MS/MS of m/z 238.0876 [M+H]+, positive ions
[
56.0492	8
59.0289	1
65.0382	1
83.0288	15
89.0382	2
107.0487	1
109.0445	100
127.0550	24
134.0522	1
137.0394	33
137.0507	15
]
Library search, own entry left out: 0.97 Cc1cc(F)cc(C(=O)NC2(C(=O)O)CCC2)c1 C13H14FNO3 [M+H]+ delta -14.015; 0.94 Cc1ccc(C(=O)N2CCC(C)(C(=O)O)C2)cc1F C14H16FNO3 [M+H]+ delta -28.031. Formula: C12H12FNO3. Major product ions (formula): 137.0394 C8H6FO+; 109.0445 C7H6F+; 56.0492 C3H6N+. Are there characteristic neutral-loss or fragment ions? 109.0445 = fluorobenzyl. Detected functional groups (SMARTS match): carboxylic acid, amide, benzene ring, aryl fluoride. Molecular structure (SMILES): Cc1cc(F)cc(C(=O)NC2(C(=O)O)CC2)c1. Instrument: Orbitrap ID-X. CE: 60% (normalized).
